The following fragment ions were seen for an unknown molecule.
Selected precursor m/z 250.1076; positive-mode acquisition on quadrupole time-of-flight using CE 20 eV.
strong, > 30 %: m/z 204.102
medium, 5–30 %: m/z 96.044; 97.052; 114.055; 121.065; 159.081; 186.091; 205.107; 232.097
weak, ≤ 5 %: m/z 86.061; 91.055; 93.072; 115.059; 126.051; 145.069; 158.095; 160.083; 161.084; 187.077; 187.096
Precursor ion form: [M+H]+. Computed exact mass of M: 249.1001. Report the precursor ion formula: C13H16NO4+. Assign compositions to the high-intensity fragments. 232.097 C13H14NO3+; 204.102 C12H14NO2+; 121.065 C8H9O+. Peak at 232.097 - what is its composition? C13H14NO3+. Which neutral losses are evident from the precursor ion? H2O (water) to 232.097, CH2O2 (formic acid (or H2O + CO)) to 204.102. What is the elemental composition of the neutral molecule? C13H15NO4. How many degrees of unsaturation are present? 7. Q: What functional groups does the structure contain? carboxylic acid; amide; benzene ring. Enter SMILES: Cc1ccccc1OCC(=O)NC1(C(=O)O)CC1.
